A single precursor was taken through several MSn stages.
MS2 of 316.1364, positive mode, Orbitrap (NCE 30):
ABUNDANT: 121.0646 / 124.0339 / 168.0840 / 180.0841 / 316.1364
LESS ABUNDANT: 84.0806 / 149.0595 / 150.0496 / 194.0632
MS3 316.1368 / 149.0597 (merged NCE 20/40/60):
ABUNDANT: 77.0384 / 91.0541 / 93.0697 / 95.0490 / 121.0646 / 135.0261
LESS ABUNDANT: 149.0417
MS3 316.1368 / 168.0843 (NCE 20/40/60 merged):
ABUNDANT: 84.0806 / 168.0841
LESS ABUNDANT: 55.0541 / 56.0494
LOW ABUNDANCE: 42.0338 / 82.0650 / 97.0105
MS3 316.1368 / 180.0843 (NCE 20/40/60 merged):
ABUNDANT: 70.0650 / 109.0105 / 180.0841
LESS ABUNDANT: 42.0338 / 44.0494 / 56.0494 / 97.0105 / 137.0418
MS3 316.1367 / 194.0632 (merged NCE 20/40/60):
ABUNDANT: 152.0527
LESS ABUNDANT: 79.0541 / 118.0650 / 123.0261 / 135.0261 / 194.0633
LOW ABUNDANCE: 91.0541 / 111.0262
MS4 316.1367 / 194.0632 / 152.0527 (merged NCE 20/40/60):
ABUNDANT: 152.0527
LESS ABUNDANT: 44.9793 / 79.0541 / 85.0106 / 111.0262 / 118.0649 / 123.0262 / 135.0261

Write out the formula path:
C18H22NO2S+, minus C9H13NS gives C9H9O2+
C18H22NO2S+, minus C9H8O2 gives C9H14NS+
C18H22NO2S+, minus C8H8O2 gives C10H14NS+
C18H22NO2S+, minus C8H10O gives C10H12NOS+, minus C2H2O gives C8H10NS+
{"adduct": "[M+H]+", "formula": "C18H21NO2S", "smiles": "Cc1ccccc1OCC(=O)N1CCC(c2ccsc2)CC1"}
